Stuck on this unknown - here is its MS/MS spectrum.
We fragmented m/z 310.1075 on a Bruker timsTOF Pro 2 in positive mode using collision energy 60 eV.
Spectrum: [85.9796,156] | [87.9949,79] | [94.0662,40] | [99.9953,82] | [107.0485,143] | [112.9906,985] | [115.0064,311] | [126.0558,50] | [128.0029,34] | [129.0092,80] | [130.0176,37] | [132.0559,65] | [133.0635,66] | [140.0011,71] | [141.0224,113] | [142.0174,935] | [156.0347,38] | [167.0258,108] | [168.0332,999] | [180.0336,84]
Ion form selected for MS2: [M+H]+
Empirical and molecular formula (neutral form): C13H16ClN5O2
Best-matching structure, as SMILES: CNC(=O)C1CC(=O)N(C2CN(c3ncc(Cl)cn3)C2)C1
